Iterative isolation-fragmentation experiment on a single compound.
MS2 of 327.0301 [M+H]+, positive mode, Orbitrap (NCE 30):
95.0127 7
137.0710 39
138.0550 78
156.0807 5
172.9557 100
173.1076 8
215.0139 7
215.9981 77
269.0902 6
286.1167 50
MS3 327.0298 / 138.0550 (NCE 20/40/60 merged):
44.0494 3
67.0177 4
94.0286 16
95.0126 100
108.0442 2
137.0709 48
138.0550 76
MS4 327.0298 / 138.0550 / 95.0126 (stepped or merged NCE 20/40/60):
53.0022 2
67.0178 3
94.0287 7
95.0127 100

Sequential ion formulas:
C14H13Cl2N2O3+, minus C7H5Cl2NO gives C7H8NO2+, minus C2H5N gives C5H3O2+
Formula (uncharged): C14H12Cl2N2O3
SMILES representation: O=C(NCCNC(=O)c1ccc(Cl)cc1Cl)c1ccco1
Q: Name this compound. N-(2-{[(2,4-dichlorophenyl)carbonyl]amino}ethyl)furan-2-carboxamide
